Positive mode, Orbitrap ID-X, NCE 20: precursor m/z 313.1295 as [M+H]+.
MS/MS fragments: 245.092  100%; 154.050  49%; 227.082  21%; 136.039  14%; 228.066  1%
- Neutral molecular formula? C16H16N4O3
- Any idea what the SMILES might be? Cn1cccc(C(=O)NCC(c2ccco2)n2cccn2)c1=O
